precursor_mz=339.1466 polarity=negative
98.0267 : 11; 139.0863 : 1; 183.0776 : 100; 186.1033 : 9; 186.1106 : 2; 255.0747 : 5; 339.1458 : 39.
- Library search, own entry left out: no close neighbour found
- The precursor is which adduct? [M-H]-
- What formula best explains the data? C18H20N4O3
- Give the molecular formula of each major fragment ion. 186.1033 C11H12N3-, 183.0776 C8H11N2O3-, 98.0267 C4H4NO2-
- Proposed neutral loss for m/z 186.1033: C7H7NO3
- What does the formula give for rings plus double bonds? 11
- Compound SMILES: CC(C(=O)N(C)Cc1cc(-c2ccccc2)[nH]n1)N1C(=O)CCC1=O
- Instrument: Bruker timsTOF Pro 2
- Collision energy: 20 eV
- Collision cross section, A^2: 180.8
